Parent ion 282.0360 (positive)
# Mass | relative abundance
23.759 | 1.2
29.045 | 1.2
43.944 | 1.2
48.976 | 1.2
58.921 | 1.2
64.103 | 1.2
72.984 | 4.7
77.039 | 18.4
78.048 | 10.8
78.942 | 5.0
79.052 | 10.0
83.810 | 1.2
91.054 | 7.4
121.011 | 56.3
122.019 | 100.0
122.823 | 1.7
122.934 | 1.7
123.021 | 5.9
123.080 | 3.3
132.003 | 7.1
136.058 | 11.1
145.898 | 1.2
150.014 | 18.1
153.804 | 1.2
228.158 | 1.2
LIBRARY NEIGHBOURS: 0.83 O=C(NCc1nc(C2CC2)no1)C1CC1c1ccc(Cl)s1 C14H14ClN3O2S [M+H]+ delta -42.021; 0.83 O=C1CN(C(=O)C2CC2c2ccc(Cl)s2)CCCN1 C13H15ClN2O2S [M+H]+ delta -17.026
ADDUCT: [M+H-NH3]+
FORMULA: C13H15ClN2O2S
FRAGMENTS: 132.003 C8H4S+, 122.019 C7H6S+, 121.011 C7H5S+
RDBE: 7
SMILES: NC(=O)C1CCCN1C(=O)C1CC1c1ccc(Cl)s1
INSTRUMENT: Bruker timsTOF Pro 2
COLLISION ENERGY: 60 eV
CCS: 171.5
